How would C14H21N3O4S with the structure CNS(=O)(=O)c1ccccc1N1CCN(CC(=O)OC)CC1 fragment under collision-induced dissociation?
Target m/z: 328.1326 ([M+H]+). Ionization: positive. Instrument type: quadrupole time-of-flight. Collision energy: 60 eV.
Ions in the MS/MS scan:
(109.0110, 100),
(145.0765, 100),
(136.0220, 79) = C7H6NS+,
(117.0578, 73) = C8H7N+,
(162.0378, 58) = C9H8NS+,
(130.0654, 58) = C9H8N+,
(104.0501, 51) = C7H6N+,
(118.0651, 47) = C8H8N+,
(131.0607, 46),
(159.0922, 43) = C10H11N2+,
(91.0545, 40),
(148.0217, 39) = C8H6NS+
